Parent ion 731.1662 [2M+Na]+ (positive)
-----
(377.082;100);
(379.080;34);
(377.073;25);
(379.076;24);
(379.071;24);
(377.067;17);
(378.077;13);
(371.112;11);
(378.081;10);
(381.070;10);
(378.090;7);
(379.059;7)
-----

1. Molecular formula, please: C17H20Cl2N2O2
2. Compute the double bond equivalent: 8
3. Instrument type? Bruker timsTOF Pro 2
4. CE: 40 eV
5. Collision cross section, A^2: 256.9
